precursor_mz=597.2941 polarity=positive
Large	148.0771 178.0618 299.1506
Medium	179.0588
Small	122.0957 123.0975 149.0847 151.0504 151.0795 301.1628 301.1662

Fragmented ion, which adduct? [2M+H]+. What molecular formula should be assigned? C16H18N4O2. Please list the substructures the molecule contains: amide, aniline nitrogen, benzene ring, pyrimidine. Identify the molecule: 6-[4-(dimethylamino)benzoyl]-3H,4H,5H,6H,7H,8H-pyrido[4,3-d]pyrimidin-4-one. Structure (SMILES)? CN(C)c1ccc(C(=O)N2CCc3nc[nH]c(=O)c3C2)cc1. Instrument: Bruker timsTOF Pro 2. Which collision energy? 20/40/60 eV combined. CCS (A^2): 246.7.
